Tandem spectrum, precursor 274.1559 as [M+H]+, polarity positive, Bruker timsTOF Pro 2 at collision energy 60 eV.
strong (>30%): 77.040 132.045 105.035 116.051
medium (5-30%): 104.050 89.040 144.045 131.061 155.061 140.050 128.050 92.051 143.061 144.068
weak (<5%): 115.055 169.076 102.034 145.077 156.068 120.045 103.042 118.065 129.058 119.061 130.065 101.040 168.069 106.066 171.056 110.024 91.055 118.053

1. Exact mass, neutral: 273.1477
2. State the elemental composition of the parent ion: C15H20N3O2+
3. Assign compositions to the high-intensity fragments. 132.045 C8H6NO+; 116.051 C8H6N+; 105.035 C7H5O+; 104.050 C7H6N+; 77.040 C6H5+
4. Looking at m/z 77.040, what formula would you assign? C6H5+
5. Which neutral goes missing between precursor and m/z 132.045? C7H14N2O
6. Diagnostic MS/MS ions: 105.035 = benzoyl; 77.040 = phenyl
7. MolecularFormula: C15H19N3O2
8. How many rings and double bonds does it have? 8
9. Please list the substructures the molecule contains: amide, aniline nitrogen, benzene ring
10. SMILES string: c1ccc(NCc2cc(C)on2)c(C(=O)NC(C)C)c1
11. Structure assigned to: 2-{[(5-methyl-1,2-oxazol-3-yl)methyl]amino}-N-(propan-2-yl)benzamide
